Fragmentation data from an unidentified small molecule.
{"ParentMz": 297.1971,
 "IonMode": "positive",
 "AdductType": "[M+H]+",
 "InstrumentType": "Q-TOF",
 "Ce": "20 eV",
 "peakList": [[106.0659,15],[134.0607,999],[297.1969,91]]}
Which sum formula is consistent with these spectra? C19H24N2O
What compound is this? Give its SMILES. CC(NC(=O)CCc1ccccn1)C(C)(C)c1ccccc1
Best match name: N-(3-methyl-3-phenylbutan-2-yl)-3-(pyridin-2-yl)propanamide
